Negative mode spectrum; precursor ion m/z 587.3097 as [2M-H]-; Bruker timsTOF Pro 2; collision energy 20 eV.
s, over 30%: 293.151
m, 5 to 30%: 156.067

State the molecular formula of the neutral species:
C15H22N2O4
Product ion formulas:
293.151 C15H21N2O4-, 156.067 C7H10NO3-
Structure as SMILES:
O=C(NC1CC2(CCC2)C1)N1CC2COCC2(C(=O)O)C1
Identify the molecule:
rac-(3aR,6aR)-5-({spiro[3.3]heptan-2-yl}carbamoyl)-hexahydro-1H-furo[3,4-c]pyrrole-3a-carboxylic acid
